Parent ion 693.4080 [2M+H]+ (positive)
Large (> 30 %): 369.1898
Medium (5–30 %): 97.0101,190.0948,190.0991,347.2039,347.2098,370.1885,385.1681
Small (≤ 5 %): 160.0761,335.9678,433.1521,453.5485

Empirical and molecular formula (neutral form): C18H26N4O3
Product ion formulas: 347.2098 C18H27N4O3+, 190.0991 C10H12N3O+
Q: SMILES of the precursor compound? CCOCC(NC(=O)NCc1noc(-c2ccccc2C)n1)C(C)C
MS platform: Bruker timsTOF Pro 2
Collision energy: 40 eV
Collision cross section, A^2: 253.6
